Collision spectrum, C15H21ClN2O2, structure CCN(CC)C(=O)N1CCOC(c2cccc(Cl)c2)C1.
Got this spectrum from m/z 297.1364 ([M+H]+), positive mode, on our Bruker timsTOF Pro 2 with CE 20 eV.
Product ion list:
s (above 30% of base peak): 100.076 [C5H10NO+]; 224.048 [C11H11ClNO2+]; 297.137 [C15H22ClN2O2+] | m (5-30%): 72.045 [C3H6NO+]; 144.103 [C7H14NO2+]; 196.053 [C10H11ClNO+] | w (below 5%): 178.042 [C10H9ClN+]; 180.058 [C10H11ClN+]; 206.038 [C11H9ClNO+]; 269.106 [C13H18ClN2O2+]
